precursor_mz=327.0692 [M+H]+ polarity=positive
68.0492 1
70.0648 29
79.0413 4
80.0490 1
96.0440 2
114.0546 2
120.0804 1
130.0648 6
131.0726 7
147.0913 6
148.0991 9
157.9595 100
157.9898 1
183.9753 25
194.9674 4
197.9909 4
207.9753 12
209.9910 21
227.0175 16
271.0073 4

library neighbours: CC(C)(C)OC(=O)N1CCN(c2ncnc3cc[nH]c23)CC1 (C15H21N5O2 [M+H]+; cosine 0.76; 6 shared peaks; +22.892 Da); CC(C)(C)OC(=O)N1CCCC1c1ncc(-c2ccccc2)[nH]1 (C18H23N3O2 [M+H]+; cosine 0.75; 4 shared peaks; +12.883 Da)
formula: C14H19BrN2O2
fragments: 227.0175 C9H12BrN2+; 209.9910 C9H9BrN+; 207.9753 C9H7BrN+; 183.9753 C7H7BrN+; 157.9595 C5H5BrN+; 148.0991 C9H12N2+; 131.0726 C9H9N+; 70.0648 C4H8N+
smiles: CC(C)(C)OC(=O)N1CCCC1c1cncc(Br)c1
name: (R)-tert-butyl 2-(5-bromopyridin-3-yl)pyrrolidine-1-carboxylate
instrument: Orbitrap ID-X
collision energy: NCE 60
